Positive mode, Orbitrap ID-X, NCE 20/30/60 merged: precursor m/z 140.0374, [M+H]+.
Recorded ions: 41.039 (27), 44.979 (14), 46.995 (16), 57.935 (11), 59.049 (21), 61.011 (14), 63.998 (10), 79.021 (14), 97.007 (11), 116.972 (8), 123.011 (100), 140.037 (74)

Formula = C3H9NO3S
Smiles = NCCCS(=O)(=O)O
Name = 3-Amino-1-propanesulfonic acid
